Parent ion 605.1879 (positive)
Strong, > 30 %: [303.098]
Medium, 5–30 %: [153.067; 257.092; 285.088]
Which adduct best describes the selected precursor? [2M+H]+
Neutral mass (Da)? 302.0903
Determine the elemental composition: C15H14N2O5
Which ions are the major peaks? 303.098 C15H15N2O5+, 285.088 C15H13N2O4+, 257.092 C14H13N2O3+, 153.067 C7H9N2O2+
Identity: 4-(5-methyl-1,3-oxazole-4-carbonyl)-2,3,4,5-tetrahydro-1,4-benzoxazepine-5-carboxylic acid
What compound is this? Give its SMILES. Cc1ocnc1C(=O)N1CCOc2ccccc2C1C(=O)O
Instrument: Bruker timsTOF Pro 2
Collision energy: 20 eV
CCS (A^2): 232.2
